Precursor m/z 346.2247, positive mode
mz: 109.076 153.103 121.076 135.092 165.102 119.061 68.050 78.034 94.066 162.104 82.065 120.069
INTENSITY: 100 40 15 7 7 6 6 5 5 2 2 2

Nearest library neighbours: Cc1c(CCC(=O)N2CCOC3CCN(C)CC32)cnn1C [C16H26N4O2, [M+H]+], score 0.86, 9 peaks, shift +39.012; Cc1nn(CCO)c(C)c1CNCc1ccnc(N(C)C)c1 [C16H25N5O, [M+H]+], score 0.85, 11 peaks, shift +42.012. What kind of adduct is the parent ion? [M+H]+. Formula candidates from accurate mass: C18H27N5O2 (+2.7 ppm), C13H25F2N9 (-7.7 ppm), C16H26F3N5 (+9.8 ppm); 18 CHNOPSFCl formulas within 10 ppm. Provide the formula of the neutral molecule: C18H27N5O2. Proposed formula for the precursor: C18H28N5O2+. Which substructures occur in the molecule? alcohol, secondary amine, pyridine, morpholine, pyrazole. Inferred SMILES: Cc1nn(CCO)c(C)c1CNCc1ccnc(N2CCOCC2)c1. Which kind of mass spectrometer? Bruker timsTOF Pro 2. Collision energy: 60 eV. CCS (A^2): 174.2.
